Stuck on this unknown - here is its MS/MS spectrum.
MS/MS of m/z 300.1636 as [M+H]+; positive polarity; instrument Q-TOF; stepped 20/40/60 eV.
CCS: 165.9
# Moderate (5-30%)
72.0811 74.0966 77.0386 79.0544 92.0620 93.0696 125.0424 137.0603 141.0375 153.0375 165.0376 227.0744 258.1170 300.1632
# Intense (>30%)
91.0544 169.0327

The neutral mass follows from [M+H]+ as 300.1636 - 1.0073 = 299.1563 Da.
Q: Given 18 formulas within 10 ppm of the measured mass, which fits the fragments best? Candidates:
C8H25N7OS2 +0.4 ppm, 48%
C13H19F2N5O +1.9 ppm, 75%
C15H25NO3S +2.7 ppm, 100%
C10H26ClN5OS +5.6 ppm, 48%
C16H18FN5 +5.7 ppm, 75%
m/z 141.0375 -> C7H9OS+ (from C15H25NO3S); no match within C16H18FN5.
In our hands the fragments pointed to C15H25NO3S: +2.7 ppm, RDBE 4.
The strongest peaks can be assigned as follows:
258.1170 C12H20NO3S+, loss of propene (C3H6)
169.0327 C8H9O2S+, loss of C7H17NO
165.0376 C9H9OS+, loss of C6H17NO2
153.0375 C8H9OS+, loss of C7H17NO2
141.0375 C7H9OS+, loss of C8H17NO2
125.0424 C7H9S+, loss of C8H17NO3
92.0620 C7H8+, loss of C8H18NO3S
91.0544 C7H7+, loss of C8H19NO3S
77.0386 C6H5+, loss of C9H21NO3S; phenyl
Give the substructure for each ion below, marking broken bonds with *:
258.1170 *Oc1cc(C)c(C)cc1S(=O)(=O)N(CC)CC
169.0327 *c1cc(C)c(C)cc1S(*)(=O)=O
All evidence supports C15H25NO3S with the connectivity CCCOc1cc(C)c(C)cc1S(=O)(=O)N(CC)CC.
